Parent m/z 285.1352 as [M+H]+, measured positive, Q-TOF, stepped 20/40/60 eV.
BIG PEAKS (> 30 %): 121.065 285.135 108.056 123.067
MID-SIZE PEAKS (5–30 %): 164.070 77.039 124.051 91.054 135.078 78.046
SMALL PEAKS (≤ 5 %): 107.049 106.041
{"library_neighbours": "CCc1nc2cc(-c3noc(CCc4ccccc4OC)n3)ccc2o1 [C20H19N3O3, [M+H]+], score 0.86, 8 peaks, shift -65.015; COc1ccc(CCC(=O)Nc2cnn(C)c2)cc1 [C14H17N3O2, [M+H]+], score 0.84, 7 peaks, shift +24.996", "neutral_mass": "284.1273", "candidate_formulas": "C15H16N4O2 (+2.1 ppm), C14H21ClN2O2 (-4.3 ppm), C14H20O6 (+6.8 ppm), C10H22FN2O4P (-7.7 ppm), C8H21FN6S2 (+9.2 ppm); 25 CHNOPSFCl formulas within 10 ppm", "formula": "C15H16N4O2", "diagnostic_ions": "121.065 = methoxybenzyl, 107.049 = hydroxybenzyl, 91.054 = benzyl/tropylium, 77.039 = phenyl", "groups": "methoxy; benzene ring; pyrazole", "smiles": "COc1ccc(CCc2nc(-c3cnn(C)c3)no2)cc1"}
